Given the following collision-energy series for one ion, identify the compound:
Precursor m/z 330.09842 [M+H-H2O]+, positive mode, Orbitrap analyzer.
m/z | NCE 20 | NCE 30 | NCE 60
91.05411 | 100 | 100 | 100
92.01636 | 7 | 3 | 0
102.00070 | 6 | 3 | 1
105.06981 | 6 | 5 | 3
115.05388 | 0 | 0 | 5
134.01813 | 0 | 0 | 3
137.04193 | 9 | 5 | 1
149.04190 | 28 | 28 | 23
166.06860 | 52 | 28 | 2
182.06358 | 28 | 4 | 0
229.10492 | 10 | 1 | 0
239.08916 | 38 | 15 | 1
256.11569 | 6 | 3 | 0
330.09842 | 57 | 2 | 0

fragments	182.06358 C9H12NOS+; 166.06860 C9H12NS+; 149.04190 C9H9S+; 91.05411 C7H7+
formula	C18H21NO2S2
smiles	O=C(CSCc1ccccc1)NCC1(O)CCCc2sccc21
